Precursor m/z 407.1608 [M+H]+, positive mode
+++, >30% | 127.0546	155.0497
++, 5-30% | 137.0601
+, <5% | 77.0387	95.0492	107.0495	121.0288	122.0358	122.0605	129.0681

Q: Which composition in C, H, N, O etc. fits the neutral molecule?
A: C23H22N2O5
Q: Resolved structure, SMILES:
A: COC(=O)C(NC(=O)CCNC(=O)c1ccc2ccccc2c1)c1ccc(O)cc1
Q: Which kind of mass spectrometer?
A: Bruker timsTOF Pro 2
Q: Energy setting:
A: 60 eV
Q: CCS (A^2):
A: 207.4
